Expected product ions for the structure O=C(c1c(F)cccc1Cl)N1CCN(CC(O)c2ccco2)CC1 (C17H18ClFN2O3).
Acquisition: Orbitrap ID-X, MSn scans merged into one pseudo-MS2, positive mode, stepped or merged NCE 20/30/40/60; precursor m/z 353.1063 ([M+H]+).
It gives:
55.0178/36 = C3H3O+
74.0150/64 = C6H2+
94.0212/24 = C6H3F+
108.9838/132 = C6H2Cl+
128.9900/25 = C6H3ClF+
136.0755/60 = C8H10NO+
156.9849/1000 = C7H3ClFO+
156.9962/126
178.1099/70 = C10H14N2O+
200.0271/49 = C9H8ClFNO+
214.0429/20 = C10H10ClFNO+
226.0430/104 = C11H10ClFNO+
253.0538/35 = C12H11ClFN2O+
292.0536/121 = C15H12ClFNO2+
307.1009/29 = C16H17ClFN2O+
335.0956/704 = C17H17ClFN2O2+
353.1063/48 = C17H19ClFN2O3+
